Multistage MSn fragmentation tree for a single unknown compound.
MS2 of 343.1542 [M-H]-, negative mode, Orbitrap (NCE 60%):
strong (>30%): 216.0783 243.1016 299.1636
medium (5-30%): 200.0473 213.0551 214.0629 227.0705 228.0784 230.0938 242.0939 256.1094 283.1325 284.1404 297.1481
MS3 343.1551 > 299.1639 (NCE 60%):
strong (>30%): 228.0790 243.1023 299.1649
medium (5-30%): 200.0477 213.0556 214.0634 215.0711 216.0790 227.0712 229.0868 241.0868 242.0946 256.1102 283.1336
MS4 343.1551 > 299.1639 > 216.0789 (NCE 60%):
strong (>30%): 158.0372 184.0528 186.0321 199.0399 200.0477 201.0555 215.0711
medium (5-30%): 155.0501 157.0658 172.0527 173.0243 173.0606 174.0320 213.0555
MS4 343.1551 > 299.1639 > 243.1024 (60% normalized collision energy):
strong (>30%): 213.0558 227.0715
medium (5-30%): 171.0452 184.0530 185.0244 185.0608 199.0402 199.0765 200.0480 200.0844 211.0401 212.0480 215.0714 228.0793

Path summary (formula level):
C20H23O5- -(CO2)-> C19H23O3- -(C6H11)-> C13H12O3-
C20H23O5- -(CO2)-> C19H23O3- -(C4H8)-> C15H15O3-
Formula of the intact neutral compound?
C20H24O5
Identify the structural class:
Lipids and lipid-like molecules > Prenol lipids > Terpene lactones
Compound:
Galdosol
Which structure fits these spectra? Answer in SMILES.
CC(C)c1cc2c(c(O)c1O)C13CCCC(C)(C)C1C(OC3=O)C2=O
